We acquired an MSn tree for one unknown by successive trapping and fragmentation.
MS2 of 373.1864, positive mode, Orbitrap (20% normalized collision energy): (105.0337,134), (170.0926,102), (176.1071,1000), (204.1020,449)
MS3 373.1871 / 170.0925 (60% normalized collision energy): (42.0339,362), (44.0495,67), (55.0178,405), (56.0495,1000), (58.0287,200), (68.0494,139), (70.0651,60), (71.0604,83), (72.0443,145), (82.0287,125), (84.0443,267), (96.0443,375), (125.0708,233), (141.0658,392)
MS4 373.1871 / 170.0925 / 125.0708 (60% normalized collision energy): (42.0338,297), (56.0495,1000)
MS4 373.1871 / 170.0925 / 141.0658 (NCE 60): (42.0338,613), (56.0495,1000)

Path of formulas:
C19H25N4O4+, minus C12H13NO2 gives C7H12N3O2+, minus CH3NO gives C6H9N2O+
C19H25N4O4+, minus C12H13NO2 gives C7H12N3O2+, minus CH3N gives C6H9N2O2+
Precursor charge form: [M+H]+. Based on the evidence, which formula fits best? C19H24N4O4. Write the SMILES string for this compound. CC(C)C(NC(=O)c1ccccc1)C(=O)NCc1cc(=O)n(C)c(=O)n1C.
